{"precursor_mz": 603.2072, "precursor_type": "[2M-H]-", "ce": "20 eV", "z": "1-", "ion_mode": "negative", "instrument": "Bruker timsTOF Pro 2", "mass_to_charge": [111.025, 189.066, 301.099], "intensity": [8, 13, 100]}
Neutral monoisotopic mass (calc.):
302.1067
Candidate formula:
C16H15FN2O3
PRECURSOR_FORMULA:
C32H29F2N4O6-
Which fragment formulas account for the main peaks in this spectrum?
301.099 C16H14FN2O3-; 189.066 C10H9N2O2-; 111.025 C6H4FO-
In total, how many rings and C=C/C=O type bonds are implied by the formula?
10
What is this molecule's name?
3-[3-(3-fluorophenoxy)pyrrolidine-1-carbonyl]pyridin-2-ol
Structure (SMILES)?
C(=O)(c1cccnc1O)N1CCC(Oc2cccc(F)c2)C1
